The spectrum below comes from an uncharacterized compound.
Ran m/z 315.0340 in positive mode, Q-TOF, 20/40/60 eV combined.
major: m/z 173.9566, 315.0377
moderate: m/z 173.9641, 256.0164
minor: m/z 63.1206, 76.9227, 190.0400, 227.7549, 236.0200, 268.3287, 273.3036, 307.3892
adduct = [M+H]+
neutral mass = 314.0266
precursor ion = C12H16BrN2O3+
fragments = 173.9566 C5H5BrNO+
formula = C12H15BrN2O3
smiles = COCC(=O)N1CCC(Oc2cncc(Br)c2)C1
